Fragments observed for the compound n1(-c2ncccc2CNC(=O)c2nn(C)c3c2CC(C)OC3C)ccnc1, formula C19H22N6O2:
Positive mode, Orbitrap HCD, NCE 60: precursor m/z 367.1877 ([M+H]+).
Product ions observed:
80.0496:7[C5H6N+] 94.0653:4[C6H8N+] 104.0496:3[C7H6N+] 108.0445:12[C6H6NO+] 117.0449:3[C7H5N2+] 121.0763:3[C7H9N2+] 131.0606:23[C8H7N2+] 135.0556:3[C7H7N2O+] 147.0920:2[C9H11N2+] 149.0712:70[C8H9N2O+] 157.0637:4 158.0715:37[C9H8N3+] 167.0818:100[C8H11N2O2+] 193.0976:16[C10H13N2O2+] 211.1083:52
